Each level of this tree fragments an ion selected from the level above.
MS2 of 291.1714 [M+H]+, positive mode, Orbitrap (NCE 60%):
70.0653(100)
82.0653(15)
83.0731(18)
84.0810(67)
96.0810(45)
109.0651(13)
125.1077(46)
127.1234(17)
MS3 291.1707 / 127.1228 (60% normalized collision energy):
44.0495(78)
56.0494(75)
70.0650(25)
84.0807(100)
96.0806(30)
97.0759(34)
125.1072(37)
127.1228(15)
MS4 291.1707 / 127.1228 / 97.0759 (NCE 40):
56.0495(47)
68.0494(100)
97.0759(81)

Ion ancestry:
C16H23N2O3+, minus C9H8O3 gives C7H15N2+, minus C2H6 gives C5H9N2+
Formula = C16H22N2O3
Smiles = COc1ccc(OCC(=O)N2CCN3CCCC3C2)cc1
